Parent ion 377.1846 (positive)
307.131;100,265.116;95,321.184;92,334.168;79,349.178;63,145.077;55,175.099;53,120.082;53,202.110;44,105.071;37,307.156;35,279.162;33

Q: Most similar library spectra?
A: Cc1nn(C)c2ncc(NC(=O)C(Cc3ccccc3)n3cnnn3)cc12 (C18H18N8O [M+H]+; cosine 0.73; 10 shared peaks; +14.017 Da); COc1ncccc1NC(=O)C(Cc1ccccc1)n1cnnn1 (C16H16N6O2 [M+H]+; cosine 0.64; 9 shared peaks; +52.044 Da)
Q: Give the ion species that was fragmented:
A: [M+H]+
Q: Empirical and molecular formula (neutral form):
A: C19H20N8O
Q: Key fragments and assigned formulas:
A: 307.156 C18H19N4O+; 279.162 C17H19N4+; 175.099 C9H11N4+; 145.077 C9H9N2+; 120.082 C8H10N+; 105.071 C8H9+
Q: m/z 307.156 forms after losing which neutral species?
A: CH2N4
Q: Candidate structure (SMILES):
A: CC(C)n1ncc2cc(NC(=O)C(Cc3ccccc3)n3cnnn3)cnc21
Q: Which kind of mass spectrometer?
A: Bruker timsTOF Pro 2
Q: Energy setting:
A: 20 eV
Q: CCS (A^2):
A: 199.4
